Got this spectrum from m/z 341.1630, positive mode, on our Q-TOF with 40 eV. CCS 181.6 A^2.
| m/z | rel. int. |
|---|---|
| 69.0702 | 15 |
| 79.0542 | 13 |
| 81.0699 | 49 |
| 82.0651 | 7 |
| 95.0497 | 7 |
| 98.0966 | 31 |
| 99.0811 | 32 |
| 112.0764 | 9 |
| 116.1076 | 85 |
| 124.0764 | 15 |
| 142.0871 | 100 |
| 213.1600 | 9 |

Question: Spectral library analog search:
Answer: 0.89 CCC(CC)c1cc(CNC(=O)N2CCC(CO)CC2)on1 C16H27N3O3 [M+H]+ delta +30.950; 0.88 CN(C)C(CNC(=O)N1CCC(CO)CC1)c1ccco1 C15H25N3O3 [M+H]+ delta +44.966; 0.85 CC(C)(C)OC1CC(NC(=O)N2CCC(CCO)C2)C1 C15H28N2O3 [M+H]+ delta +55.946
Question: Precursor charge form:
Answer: [M+H]+
Question: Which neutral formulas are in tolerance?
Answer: C12H22F2N4O5 (-0.3 ppm), C17H25ClN2O3 (+1.0 ppm), C15H27ClF2N2S (+1.7 ppm), C18H28O2S2 (+7.8 ppm); 47 CHNOPSFCl formulas within 10 ppm
Question: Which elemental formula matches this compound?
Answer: C17H25ClN2O3
Question: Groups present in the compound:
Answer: alcohol; urea; benzene ring; piperidine; aryl chloride
Question: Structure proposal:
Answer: CCC(CNC(=O)N1CCC(CO)CC1)Oc1ccccc1Cl
